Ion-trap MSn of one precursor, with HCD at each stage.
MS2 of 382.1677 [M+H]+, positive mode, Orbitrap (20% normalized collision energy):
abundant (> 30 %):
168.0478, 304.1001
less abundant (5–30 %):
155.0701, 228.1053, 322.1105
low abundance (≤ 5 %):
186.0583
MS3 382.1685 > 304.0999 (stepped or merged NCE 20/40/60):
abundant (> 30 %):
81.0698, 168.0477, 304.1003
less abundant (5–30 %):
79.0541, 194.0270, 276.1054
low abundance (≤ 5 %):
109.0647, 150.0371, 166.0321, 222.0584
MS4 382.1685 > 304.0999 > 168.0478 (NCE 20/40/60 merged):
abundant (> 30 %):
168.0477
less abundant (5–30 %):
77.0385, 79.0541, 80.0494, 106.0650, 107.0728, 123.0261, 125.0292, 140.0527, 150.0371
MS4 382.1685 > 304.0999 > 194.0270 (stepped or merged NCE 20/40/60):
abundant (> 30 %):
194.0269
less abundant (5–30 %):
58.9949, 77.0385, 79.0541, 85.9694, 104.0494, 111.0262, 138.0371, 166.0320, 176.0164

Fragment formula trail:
C19H28NO5S+ -(C3H10O2)-> C16H18NO3S+ -(C8H8O2)-> C8H10NOS+
C19H28NO5S+ -(C3H10O2)-> C16H18NO3S+ -(C7H10O)-> C9H8NO2S+
Top-ranked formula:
C19H27NO5S
Report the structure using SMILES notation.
CCc1c(C)sc(NC(=O)C2CCCCC2C(=O)O)c1C(=O)OC(C)C
